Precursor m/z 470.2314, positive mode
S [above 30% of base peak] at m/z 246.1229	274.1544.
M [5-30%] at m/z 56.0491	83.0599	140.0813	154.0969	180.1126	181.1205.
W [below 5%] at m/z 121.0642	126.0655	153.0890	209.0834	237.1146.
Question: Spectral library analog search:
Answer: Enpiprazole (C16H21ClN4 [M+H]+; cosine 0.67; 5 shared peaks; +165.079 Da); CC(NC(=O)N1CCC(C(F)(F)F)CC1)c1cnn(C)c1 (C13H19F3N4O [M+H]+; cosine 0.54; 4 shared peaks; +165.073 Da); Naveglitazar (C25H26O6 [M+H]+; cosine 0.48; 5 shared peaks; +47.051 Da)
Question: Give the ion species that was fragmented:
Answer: [M+H]+
Question: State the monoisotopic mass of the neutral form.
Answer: 469.2245
Question: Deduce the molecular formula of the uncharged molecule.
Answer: C25H32ClN5O2
Question: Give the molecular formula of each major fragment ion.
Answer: 274.1544 C15H20N3O2+, 246.1229 C13H16N3O2+, 83.0599 C4H7N2+
Question: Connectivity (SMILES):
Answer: CCc1nn(CCCN2CCN(c3cccc(Cl)c3)CC2)c(=O)n1CCOc1ccccc1
Question: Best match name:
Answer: nefazodone
Question: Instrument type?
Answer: Orbitrap ID-X
Question: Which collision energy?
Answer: NCE 45%
